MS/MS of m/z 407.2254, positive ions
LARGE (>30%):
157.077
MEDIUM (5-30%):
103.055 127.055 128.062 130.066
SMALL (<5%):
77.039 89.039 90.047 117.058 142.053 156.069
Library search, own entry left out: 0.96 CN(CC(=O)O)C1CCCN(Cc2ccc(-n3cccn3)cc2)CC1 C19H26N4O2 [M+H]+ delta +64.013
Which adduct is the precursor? [M+H]+
Formula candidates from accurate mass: C17H33F3O7 (+0.7 ppm), C16H34N6O2S2 (-0.8 ppm), C15H30N6O7 (+1.3 ppm), C24H27FN4O (+3.0 ppm), C20H33ClF2N2O2 (-4.3 ppm); 79 CHNOPSFCl formulas within 10 ppm
Which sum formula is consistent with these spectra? C24H27FN4O
Write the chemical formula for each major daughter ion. 77.039 C6H5+
What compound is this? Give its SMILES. Cc1ccc(CNC(=O)C2CCN(Cc3ccc(-n4cccn4)cc3)CC2)cc1F
MS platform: Bruker timsTOF Pro 2
Collision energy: 60 eV
Collision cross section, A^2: 201.7
